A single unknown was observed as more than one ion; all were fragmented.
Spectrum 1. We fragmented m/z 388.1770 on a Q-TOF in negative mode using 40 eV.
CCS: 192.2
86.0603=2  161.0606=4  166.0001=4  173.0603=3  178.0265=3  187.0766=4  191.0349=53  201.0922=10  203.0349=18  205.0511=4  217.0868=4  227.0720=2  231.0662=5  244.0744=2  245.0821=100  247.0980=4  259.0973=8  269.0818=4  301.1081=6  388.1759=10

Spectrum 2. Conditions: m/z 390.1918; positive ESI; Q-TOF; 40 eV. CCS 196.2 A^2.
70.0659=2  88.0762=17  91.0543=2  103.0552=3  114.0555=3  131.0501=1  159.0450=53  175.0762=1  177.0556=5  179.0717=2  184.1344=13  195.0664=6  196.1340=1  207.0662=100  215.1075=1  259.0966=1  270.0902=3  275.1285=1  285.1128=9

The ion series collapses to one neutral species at 389.1843 from 388.1770 as [M-H]-, 389.1845 from 390.1918 as [M+H]+.
Question: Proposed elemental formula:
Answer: C21H27NO6
Question: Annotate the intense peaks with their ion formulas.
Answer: from the [M+H]+ precursor, 285.1128 C17H17O4+; 207.0662 C11H11O4+; 184.1344 C10H18NO2+; 159.0450 C10H7O2+; 88.0762 C4H10NO+
Question: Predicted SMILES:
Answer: C(C=C(C)CCC(=O)N1CC(C)(O)C1)c1c(O)c2c(c(C)c1OC)COC2=O
